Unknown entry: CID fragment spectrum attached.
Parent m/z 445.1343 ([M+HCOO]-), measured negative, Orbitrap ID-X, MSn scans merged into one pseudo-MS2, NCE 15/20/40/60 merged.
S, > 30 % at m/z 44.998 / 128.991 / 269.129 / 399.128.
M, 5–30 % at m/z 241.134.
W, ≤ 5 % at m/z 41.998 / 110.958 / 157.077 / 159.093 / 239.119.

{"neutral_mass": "400.1354", "precursor_ion": "C23H23ClFN2O4-", "fragments": "399.128 C22H21ClFN2O2-, 269.129 C16H17N2O2-, 128.991 C6H3ClF-", "neutral_losses": "CH2O2 (formic acid from the adduct) to 399.128", "diagnostic_ions": "41.998 = cyanate", "formula": "C22H22ClFN2O2", "rdbe": "12", "groups": "amide; benzene ring; aryl fluoride; aryl chloride", "name": "2-CHLORO-N-[(1-CYCLOBUTANECARBONYL-1,2,3,4-TETRAHYDROQUINOLIN-6-YL)METHYL]-5-FLUOROBENZAMIDE", "smiles": "O=C(NCc1ccc2c(c1)CCCN2C(=O)C1CCC1)c1cc(F)ccc1Cl"}
